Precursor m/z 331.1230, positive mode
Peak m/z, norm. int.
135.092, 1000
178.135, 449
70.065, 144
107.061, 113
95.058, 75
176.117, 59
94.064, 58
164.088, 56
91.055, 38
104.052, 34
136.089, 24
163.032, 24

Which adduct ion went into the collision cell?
[M+H-NH3]+
Which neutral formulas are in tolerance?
C16H27ClNO3P (+1.6 ppm), C16H21N5O2S (+1.9 ppm), C12H26FNO7S (+2.5 ppm), C13H22F5N3S (-9.2 ppm); 64 CHNOPSFCl formulas within 10 ppm
Write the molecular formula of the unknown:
C16H21N5O2S
What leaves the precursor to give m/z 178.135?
C6H3NO2S
Identify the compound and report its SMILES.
Cn1cc(C2CCN(CC(=O)Nc3sccc3C(N)=O)CC2)cn1
Which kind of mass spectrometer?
Bruker timsTOF Pro 2
Collision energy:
40 eV
CCS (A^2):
182.4
